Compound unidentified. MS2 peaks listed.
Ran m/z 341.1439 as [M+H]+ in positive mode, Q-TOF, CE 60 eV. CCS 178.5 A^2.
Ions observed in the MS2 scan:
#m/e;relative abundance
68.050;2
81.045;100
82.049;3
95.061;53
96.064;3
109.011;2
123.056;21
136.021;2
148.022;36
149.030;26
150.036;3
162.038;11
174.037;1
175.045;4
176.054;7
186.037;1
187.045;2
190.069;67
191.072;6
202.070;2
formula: C18H20N4OS
smiles: O=C(CCc1c[nH]cn1)N1CCCC(c2nc3ccccc3s2)C1
